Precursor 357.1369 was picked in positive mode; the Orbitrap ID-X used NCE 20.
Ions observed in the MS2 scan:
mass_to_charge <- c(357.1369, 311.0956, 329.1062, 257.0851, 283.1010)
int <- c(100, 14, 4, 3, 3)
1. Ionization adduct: [M+H]+
2. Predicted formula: C18H20N4O2S
3. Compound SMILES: CCOC(=O)C(C)Sc1ncnc2c1cnn2-c1ccc(C)cc1C
